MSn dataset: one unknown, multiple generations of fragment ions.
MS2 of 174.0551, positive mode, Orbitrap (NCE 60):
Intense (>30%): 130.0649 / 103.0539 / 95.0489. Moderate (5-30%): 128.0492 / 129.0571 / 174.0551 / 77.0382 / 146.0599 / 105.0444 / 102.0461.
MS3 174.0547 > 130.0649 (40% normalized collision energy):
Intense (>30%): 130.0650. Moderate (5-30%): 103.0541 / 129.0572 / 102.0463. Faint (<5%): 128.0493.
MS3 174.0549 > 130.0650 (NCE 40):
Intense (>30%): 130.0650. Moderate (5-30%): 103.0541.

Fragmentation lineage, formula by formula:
C10H8NO2+ -(CO2)-> C9H8N+
C10H8NO2+ -(CO2)-> C9H8N+
{"adduct": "[M+H]+", "formula": "C10H7NO2", "smiles": "O=C(O)c1cccc2ncccc12", "name": "Quinoline-5-carboxylic acid"}
